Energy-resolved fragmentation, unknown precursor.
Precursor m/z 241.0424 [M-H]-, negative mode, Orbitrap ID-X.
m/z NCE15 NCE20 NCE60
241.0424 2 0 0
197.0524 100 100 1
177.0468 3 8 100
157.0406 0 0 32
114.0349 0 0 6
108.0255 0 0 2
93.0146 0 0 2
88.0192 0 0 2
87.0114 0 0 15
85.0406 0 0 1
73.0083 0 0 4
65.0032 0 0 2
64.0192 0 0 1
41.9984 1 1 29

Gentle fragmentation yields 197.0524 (C9H7F2N2O-) as the main ion, while stronger fragmentation makes 177.0468 (C9H6FN2O-) the main ion.
Q: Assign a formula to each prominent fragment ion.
197.0524 C9H7F2N2O-, 177.0468 C9H6FN2O-, 157.0406 C9H5N2O-, 41.9984 CNO-
Which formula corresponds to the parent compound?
C10H8F2N2O3
Canonical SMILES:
O=C(O)c1cc(N2CCNC2=O)c(F)cc1F
